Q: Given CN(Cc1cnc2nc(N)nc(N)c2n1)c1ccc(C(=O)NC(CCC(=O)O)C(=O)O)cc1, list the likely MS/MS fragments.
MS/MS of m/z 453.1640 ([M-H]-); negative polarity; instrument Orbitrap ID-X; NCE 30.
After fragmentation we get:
[174.0660]=85 (C7H6N6-) / [234.0993]=93 / [324.1200]=999 / [367.1504]=141 / [409.1730]=344 (C19H21N8O3-) / [435.1516]=121 (C20H19N8O4-) / [453.1625]=274 (C20H21N8O5-)
